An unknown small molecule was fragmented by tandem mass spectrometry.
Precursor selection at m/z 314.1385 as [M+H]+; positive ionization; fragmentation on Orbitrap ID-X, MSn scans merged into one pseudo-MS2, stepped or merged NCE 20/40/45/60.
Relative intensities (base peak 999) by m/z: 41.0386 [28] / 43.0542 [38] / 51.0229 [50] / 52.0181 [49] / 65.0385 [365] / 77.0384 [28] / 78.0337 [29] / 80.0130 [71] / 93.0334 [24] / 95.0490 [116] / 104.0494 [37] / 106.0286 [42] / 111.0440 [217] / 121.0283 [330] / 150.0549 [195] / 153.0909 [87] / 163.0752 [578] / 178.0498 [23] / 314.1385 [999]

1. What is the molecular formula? C18H19NO4
2. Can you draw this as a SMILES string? CCCOc1cccc(C(=O)Nc2ccc3c(c2)OCCO3)c1
